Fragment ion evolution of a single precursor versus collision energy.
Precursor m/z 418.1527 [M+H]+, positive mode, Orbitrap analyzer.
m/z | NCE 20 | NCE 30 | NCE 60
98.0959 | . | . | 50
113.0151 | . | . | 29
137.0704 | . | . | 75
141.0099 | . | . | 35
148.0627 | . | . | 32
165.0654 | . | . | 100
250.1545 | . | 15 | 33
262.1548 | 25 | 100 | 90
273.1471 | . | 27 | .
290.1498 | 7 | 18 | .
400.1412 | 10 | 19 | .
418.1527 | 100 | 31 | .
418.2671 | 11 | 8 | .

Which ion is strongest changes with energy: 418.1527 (C21H25ClN3O4+) at the low end, 165.0654 (C8H9N2O2+) at the high end.
What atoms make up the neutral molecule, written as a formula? C21H24ClN3O4. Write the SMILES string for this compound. CC1CCN(C(=O)c2cc(NC(=O)COc3ccc(Cl)cc3)c(=O)n(C)c2)CC1.
